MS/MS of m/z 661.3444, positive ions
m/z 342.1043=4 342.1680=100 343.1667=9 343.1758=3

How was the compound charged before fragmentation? [2M+Na]+
What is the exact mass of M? 319.1784
Assigned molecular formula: C18H25NO4
MS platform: Bruker timsTOF Pro 2
CE: 20 eV
Collision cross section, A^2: 250.9
